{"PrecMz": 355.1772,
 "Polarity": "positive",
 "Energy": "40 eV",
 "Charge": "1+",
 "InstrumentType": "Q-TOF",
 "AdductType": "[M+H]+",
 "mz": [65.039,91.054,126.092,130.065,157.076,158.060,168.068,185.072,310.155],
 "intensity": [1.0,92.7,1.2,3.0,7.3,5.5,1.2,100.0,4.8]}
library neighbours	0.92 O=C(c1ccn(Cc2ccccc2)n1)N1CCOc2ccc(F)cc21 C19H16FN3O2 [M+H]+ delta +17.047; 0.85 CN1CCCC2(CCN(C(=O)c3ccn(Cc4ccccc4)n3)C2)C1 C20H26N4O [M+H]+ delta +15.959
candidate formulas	C19H22N4O3 (+2.1 ppm), C11H26N6O5S (+3.9 ppm), C19H27FO3S (+9.7 ppm); 51 CHNOPSFCl formulas within 10 ppm
formula	C19H22N4O3
fragments	310.155 C18H20N3O2+; 185.072 C11H9N2O+; 157.076 C10H9N2+; 91.054 C7H7+
smiles	NC(=O)C12CCOCC1CN(C(=O)c1ccn(Cc3ccccc3)n1)C2
